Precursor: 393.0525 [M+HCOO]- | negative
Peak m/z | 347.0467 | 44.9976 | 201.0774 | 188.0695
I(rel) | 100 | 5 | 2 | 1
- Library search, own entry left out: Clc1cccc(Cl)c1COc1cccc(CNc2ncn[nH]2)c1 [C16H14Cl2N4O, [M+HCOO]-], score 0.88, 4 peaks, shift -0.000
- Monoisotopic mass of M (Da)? 348.0545
- Molecular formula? C16H14Cl2N4O
- Assign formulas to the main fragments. 347.0467 C16H13Cl2N4O-
- Assigned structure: Clc1ccc(COc2cccc(CNc3ncn[nH]3)c2)c(Cl)c1
- Instrument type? Orbitrap ID-X
- Which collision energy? NCE 20%
